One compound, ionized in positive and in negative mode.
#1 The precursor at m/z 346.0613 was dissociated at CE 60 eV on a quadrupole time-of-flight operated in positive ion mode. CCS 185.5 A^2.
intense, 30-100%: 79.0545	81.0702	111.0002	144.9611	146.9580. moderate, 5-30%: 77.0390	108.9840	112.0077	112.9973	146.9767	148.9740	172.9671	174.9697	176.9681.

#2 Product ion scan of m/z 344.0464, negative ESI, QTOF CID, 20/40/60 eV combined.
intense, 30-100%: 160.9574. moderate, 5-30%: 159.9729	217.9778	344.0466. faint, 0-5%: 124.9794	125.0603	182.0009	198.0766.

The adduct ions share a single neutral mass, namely 345.0540 from 346.0613 as [M+H]+; 345.0537 from 344.0464 as [M-H]-.
{"formula": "C15H17Cl2NO4", "fragments": "from the [M-H]- precursor, 217.9778 C8H6Cl2NO2-, 182.0009 C8H5ClNO2-, 160.9574 C6H3Cl2O-, 125.0603 C7H9O2-, 124.9794 C6H2ClO-", "smiles": "O=C(COc1cc(Cl)ccc1Cl)NC1CCC(C(=O)O)CC1"}
